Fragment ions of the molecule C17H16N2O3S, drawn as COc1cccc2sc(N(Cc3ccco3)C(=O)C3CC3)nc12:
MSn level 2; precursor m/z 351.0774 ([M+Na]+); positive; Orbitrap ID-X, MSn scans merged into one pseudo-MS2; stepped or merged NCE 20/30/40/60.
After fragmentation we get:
351.0772: 100
270.0434: 23
81.0331: 12
271.0513: 12
202.0170: 10
255.0199: 3
